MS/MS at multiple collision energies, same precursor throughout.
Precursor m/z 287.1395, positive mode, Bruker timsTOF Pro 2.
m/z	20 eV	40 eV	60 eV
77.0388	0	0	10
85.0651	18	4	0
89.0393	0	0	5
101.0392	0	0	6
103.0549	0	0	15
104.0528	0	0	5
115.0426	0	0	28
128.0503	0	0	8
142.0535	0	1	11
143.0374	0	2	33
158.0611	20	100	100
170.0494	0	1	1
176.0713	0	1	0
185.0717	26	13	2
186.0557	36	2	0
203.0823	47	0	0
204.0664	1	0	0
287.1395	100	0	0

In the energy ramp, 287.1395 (C16H19N2O3+) starts as the base peak and 158.0611 (C10H8NO+) ends as it.
Question: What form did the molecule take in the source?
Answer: [M+H]+
Question: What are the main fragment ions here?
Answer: 203.0823 C11H11N2O2+; 186.0557 C11H8NO2+; 185.0717 C11H9N2O+; 158.0611 C10H8NO+; 143.0374 C9H5NO+; 142.0535 C9H6N2+; 115.0426 C8H5N+; 85.0651 C5H9O+
Question: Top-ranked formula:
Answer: C16H18N2O3
Question: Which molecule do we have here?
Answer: 6-methoxy-N-(3-methyloxolan-3-yl)quinoline-2-carboxamide
Question: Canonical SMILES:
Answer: COc1ccc2nc(C(=O)NC3(C)CCOC3)ccc2c1
